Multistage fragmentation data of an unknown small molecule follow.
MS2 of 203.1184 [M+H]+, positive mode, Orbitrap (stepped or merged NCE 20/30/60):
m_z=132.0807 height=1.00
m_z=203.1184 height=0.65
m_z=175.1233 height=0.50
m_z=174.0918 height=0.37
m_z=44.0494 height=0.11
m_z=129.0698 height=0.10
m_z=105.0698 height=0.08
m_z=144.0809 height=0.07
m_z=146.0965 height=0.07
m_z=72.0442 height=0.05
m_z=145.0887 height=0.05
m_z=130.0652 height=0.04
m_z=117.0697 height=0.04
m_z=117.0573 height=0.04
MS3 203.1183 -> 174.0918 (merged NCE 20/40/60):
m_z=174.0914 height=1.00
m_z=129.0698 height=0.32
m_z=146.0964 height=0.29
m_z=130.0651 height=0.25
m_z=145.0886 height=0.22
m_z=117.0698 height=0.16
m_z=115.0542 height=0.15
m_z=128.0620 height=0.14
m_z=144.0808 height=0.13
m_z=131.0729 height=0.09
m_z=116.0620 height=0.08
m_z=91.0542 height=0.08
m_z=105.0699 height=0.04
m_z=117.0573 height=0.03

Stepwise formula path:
C12H15N2O+ -(CH3N)-> C11H12NO+
- So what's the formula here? C12H14N2O
- SMILES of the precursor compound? O=C1CNCC2c3ccccc3CCN12
- Name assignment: L-Praziquanamine
